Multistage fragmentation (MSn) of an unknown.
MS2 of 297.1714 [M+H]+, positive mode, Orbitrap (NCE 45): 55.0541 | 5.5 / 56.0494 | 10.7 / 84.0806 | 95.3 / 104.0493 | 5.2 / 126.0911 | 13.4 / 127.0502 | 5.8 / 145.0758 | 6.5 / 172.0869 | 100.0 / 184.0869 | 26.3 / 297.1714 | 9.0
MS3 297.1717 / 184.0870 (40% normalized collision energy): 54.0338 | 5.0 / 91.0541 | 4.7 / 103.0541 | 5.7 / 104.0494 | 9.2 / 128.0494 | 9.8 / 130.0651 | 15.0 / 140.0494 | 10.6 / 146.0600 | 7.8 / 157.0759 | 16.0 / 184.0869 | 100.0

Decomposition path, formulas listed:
C17H21N4O+, minus C6H11NO gives C11H10N3+
Question: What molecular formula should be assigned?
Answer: C17H20N4O
Question: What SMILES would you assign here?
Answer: N1(C(C)=O)CCC(Nc2cc(-c3ccccc3)ncn2)CC1
